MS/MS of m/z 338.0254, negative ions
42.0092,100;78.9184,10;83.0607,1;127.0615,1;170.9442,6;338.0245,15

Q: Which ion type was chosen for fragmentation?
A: [M-H]-
Q: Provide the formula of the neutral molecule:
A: C12H14BrN5O2
Q: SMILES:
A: CCCn1nnnc1NC(=O)COc1ccc(Br)cc1
Q: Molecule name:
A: 2-(4-bromophenoxy)-N-(1-propyl-1H-tetraazol-5-yl)acetamide
Q: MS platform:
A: Orbitrap ID-X, MSn scans merged into one pseudo-MS2
Q: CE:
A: NCE 20/30/40/60 merged
